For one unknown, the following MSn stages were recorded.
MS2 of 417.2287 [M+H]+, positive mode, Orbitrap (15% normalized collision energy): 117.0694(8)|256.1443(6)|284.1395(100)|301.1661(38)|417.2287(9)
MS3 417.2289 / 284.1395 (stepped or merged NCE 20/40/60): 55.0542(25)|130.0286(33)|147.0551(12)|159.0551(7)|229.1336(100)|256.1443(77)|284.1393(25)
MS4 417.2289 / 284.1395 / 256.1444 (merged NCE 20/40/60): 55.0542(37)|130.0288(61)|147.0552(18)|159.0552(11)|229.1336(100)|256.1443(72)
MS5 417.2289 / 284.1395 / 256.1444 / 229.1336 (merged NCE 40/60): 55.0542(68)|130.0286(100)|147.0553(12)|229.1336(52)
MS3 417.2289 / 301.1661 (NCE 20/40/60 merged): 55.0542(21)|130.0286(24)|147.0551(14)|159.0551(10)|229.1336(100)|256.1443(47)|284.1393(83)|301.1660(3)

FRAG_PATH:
C25H29N4O2+, minus C9H11N gives C16H18N3O2+, minus CO gives C15H18N3O+, minus CHN gives C14H17N2O+
C25H29N4O2+, minus C9H8 gives C16H21N4O2+
FORMULA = C25H28N4O2
SMILES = O=C(Cn1nc(N2CCCCCC2)c2ccccc2c1=O)NC1CCc2ccccc21
NAME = 2-[4-(AZEPAN-1-YL)-1-OXO-1,2-DIHYDROPHTHALAZIN-2-YL]-N-(2,3-DIHYDRO-1H-INDEN-1-YL)ACETAMIDE
